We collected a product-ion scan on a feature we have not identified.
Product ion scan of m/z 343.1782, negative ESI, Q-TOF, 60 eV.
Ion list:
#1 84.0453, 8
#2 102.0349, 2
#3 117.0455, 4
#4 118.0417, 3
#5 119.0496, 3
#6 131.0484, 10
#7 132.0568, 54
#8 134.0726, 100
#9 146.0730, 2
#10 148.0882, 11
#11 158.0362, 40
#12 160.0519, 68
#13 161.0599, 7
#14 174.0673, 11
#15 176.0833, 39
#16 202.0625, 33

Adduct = [M-H]-
Neutral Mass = 344.1848
Formula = C18H24N4O3
Rdbe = 9
Groups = amide, lactam, furan, pyrazole
Smiles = Cc1ccc(-c2n[nH]c(NC(=O)C(C(C)C)N3CCCC3=O)c2C)o1
